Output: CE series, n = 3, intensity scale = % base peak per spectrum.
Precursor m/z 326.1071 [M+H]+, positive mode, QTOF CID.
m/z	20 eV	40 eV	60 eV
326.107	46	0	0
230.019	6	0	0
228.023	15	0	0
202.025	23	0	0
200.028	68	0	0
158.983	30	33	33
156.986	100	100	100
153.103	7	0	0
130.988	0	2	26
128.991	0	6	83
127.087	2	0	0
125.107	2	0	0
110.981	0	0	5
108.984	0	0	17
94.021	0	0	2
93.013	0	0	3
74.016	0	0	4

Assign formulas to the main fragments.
200.028 C9H8ClFNO+; 156.986 C7H3ClFO+; 128.991 C6H3ClF+; 108.984 C6H2Cl+
Which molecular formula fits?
C15H17ClFN3O2
Compound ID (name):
N-[1-(3-tert-butyl-1,2,4-oxadiazol-5-yl)ethyl]-4-chloro-2-fluorobenzamide
Structure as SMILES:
CC(NC(=O)c1ccc(Cl)cc1F)c1nc(C(C)(C)C)no1
